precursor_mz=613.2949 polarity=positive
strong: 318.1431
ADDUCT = [2M+Na]+
NEUTRAL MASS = 295.1532
FORMULA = C14H21N3O4
FRAGMENTS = 318.1431 C14H21N3NaO4+
INSTRUMENT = Bruker timsTOF Pro 2
COLLISION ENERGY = 40 eV
CCS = 226.2
